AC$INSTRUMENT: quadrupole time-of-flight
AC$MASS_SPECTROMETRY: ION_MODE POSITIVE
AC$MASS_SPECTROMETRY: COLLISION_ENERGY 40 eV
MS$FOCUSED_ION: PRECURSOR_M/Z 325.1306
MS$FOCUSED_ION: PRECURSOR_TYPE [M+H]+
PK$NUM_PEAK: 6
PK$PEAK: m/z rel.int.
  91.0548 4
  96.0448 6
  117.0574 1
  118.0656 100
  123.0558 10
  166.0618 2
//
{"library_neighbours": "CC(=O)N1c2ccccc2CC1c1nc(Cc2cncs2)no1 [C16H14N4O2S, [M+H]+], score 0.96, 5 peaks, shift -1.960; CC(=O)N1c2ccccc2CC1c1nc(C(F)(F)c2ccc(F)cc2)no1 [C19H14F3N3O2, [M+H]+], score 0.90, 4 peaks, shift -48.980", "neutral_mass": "324.1222", "formula": "C17H16N4O3", "precursor_ion": "C17H17N4O3+", "smiles": "c1(C)ncc(Cc2noc(C3Cc4ccccc4N3C(C)=O)n2)o1"}
